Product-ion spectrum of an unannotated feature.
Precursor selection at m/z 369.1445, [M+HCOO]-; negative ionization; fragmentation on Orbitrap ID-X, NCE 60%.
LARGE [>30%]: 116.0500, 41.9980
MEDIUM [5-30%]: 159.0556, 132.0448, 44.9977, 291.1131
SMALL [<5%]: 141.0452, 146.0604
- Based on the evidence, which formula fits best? C19H20N2O3
- Present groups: amide; methoxy; benzene ring; indole
- Annotation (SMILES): c1ccc2[nH]c(C(=O)NCC(OC)c3cccc(OC)c3)cc2c1
